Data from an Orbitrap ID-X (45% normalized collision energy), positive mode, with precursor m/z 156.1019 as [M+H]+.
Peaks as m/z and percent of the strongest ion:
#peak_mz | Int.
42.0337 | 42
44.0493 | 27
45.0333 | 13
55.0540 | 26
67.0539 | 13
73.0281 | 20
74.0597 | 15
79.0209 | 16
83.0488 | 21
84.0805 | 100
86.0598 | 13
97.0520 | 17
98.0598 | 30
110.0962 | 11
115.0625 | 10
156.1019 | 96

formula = C8H13NO2
class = Organoheterocyclic compounds > Oxazinanes > Morpholines
smiles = CN1C2CC(O)CC1C1OC12
name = Scopine
